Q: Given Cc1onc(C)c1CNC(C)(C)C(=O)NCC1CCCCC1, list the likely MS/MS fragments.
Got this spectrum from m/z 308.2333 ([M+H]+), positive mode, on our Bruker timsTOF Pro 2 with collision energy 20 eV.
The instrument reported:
308.235  8, 211.181  7, 199.181  100, 167.119  2, 154.160  3, 110.061  82
Collision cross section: 186.0
